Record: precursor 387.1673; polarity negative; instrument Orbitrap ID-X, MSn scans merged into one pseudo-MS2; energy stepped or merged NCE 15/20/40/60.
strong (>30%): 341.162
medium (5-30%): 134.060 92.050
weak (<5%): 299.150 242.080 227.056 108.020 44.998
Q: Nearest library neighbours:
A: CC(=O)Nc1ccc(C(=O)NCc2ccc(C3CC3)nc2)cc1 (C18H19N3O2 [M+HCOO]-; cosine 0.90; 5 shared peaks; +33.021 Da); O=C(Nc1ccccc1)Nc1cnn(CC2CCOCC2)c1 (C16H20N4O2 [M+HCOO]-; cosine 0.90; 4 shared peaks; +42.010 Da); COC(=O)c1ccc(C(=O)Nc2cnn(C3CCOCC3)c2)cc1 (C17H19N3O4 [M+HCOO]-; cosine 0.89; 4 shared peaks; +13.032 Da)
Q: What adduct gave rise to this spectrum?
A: [M+HCOO]-
Q: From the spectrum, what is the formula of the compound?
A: C18H22N4O3
Q: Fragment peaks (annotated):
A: 341.162 C18H21N4O3-, 108.020 C4H2N3O-, 92.050 C6H6N-
Q: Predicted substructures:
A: amide, benzene ring, pyrazole
Q: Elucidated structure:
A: CC(=O)Nc1ccc(C(=O)Nc2cnn(CC3CCOCC3)c2)cc1
